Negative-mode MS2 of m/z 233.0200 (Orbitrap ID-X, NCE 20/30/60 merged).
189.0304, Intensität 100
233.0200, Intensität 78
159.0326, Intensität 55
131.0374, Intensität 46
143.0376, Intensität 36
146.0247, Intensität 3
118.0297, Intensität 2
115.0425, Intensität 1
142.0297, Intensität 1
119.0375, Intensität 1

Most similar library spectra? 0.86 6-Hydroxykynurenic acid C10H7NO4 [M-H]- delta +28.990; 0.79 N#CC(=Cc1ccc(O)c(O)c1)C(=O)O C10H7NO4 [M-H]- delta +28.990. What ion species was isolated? [M-H]-. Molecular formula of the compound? C10H6N2O5. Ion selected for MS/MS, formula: C10H5N2O5-. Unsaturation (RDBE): 9. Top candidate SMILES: O=C(O)c1c[nH]c2c([N+](=O)[O-])cccc2c1=O.
